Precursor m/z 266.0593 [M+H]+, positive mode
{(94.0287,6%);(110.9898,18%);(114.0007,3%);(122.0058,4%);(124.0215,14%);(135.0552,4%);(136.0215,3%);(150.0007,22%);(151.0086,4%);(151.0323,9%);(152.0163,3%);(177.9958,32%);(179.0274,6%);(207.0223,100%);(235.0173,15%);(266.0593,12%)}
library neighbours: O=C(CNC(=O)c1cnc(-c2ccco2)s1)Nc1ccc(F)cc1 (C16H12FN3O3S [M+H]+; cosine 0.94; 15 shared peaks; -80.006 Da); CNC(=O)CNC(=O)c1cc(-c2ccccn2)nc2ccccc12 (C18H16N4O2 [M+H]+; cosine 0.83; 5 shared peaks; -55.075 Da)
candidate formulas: C11H11N3O3S (-0.3 ppm), C12H4FN7 (+3.0 ppm), C5H14Cl2FN5O2 (+4.4 ppm), C8H12FN3O4S (-4.6 ppm); 20 CHNOPSFCl formulas within 5 ppm
formula: C11H11N3O3S
fragments: 235.0173 C10H7N2O3S+, 207.0223 C9H7N2O2S+, 179.0274 C8H7N2OS+, 177.9958 C8H4NO2S+, 151.0323 C7H7N2S+, 150.0007 C7H4NOS+, 124.0215 C6H6NS+, 122.0058 C6H4NS+
smiles: CNC(=O)CNC(=O)c1cnc(-c2ccco2)s1
instrument: Orbitrap ID-X
collision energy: merged NCE 20/30/60
